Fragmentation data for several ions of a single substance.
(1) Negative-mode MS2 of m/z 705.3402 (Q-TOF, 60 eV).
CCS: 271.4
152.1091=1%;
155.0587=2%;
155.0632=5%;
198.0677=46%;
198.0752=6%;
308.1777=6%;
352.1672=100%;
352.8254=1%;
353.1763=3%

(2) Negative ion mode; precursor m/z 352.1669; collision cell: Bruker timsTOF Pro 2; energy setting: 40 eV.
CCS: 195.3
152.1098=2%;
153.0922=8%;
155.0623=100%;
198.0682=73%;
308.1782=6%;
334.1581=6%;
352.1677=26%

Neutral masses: 353.1737 from 705.3402 as [2M-H]-, 353.1742 from 352.1669 as [M-H]-.
FORMULA: C20H23N3O3
FRAGMENTS: from the [2M-H]- precursor, 352.1672 C20H22N3O3-, 308.1777 C19H22N3O-, 198.0677 C11H8N3O-, 155.0632 C10H7N2-
SMILES: O=C(NC1CCCCCCC1C(=O)O)c1ccc(-c2ccccn2)nc1
